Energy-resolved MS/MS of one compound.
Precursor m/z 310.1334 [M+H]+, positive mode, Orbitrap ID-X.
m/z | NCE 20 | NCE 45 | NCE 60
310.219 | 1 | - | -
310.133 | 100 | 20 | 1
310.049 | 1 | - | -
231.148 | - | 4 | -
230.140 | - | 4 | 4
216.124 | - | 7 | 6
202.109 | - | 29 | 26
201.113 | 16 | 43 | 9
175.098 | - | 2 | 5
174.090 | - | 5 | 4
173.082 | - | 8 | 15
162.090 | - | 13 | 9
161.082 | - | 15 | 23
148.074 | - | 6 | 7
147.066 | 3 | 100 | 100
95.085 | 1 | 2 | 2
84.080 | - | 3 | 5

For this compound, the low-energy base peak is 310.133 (C13H20N5O2S+) and the high-energy base peak is 147.066 (C7H7N4+).
FORMULA	C13H19N5O2S
SMILES	CN(C1CCN(c2ncnc3[nH]ccc23)CC1)S(C)(=O)=O
